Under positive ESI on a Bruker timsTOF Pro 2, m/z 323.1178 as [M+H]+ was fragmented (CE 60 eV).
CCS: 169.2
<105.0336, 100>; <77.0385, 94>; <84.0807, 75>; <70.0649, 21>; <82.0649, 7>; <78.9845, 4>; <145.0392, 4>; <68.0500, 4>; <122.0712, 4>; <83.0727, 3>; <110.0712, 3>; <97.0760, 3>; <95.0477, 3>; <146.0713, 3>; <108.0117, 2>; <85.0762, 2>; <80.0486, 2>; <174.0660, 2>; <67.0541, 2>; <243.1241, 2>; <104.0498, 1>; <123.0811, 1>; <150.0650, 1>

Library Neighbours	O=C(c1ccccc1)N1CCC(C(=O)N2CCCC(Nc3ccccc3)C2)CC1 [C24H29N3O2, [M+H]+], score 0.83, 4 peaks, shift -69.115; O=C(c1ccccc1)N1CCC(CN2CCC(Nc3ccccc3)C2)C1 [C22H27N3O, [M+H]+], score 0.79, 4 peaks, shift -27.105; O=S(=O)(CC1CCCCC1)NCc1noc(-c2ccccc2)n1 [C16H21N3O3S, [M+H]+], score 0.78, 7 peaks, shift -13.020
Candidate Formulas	C14H18N4O3S (+1.7 ppm), C13H22O7S (+5.9 ppm), C14H18F4N2S (-6.7 ppm), C10H20F2O9 (+9.3 ppm); 60 CHNOPSFCl formulas within 10 ppm
Formula	C14H18N4O3S
Name	N-{[(2R)-1-methanesulfonylpyrrolidin-2-yl]methyl}-5-phenyl-1,2,4-oxadiazol-3-amine
Smiles	N1(S(C)(=O)=O)CCCC1CNc1noc(-c2ccccc2)n1
